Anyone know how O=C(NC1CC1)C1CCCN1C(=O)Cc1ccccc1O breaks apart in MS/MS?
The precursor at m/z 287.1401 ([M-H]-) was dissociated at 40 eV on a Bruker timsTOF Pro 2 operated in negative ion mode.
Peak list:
**Large (>30%)** 133.0301 [C8H5O2-], 153.1038 [C8H13N2O-]
**Medium (5-30%)** 107.0515 [C7H7O-], 125.0719 [C6H9N2O-]
**Small (<5%)** 77.0421, 105.0353 [C7H5O-]
